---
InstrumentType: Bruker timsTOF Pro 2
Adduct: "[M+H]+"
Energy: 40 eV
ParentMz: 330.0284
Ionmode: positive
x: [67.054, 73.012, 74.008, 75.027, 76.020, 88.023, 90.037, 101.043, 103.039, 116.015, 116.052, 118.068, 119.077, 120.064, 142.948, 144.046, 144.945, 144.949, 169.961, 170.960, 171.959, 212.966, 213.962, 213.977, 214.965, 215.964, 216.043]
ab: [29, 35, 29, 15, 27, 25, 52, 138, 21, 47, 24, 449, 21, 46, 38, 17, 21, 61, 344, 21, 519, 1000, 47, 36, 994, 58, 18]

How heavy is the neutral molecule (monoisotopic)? 329.0197. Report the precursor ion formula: C12H17BrN3OS+. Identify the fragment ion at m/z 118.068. C5H12NS+. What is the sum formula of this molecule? C12H16BrN3OS. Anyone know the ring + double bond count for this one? 6. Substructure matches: urea; thioether; pyridine; aryl bromide. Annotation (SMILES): Cc1nc(NC(=O)N2CCCSCC2)ccc1Br.
